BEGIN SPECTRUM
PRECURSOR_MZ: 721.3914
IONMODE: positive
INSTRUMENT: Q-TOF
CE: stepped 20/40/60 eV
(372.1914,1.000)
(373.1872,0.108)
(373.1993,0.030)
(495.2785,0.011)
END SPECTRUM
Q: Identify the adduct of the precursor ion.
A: [2M+Na]+
Q: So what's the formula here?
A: C18H27N3O4
